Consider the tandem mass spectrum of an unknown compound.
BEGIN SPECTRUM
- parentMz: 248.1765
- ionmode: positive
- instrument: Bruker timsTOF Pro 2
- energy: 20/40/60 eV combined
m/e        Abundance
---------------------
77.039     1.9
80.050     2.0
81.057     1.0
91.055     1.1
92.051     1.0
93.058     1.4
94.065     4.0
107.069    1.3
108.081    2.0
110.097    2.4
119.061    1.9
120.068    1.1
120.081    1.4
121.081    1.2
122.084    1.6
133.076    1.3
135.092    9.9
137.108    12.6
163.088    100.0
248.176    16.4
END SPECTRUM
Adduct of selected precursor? [M+H]+. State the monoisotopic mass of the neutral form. 247.1685. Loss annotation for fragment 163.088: C5H11N. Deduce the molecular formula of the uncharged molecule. C14H21N3O. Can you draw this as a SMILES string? Cc1cc(C)c(NC(=O)NC2CCCC2)c(C)n1. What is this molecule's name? 3-cyclopentyl-1-(2,4,6-trimethylpyridin-3-yl)urea.
